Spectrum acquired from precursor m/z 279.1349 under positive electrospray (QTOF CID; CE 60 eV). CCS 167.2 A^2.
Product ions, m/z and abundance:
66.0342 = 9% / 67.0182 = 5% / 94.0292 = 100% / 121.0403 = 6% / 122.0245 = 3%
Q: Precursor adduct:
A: [M+H]+
Q: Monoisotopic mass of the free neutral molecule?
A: 278.1267
Q: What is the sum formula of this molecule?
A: C14H18N2O4
Q: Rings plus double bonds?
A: 7
Q: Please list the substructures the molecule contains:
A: carboxylic acid; amide; pyridine
Q: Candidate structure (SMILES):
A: CC(C)Oc1cccnc1C(=O)NC1CC(C(=O)O)C1
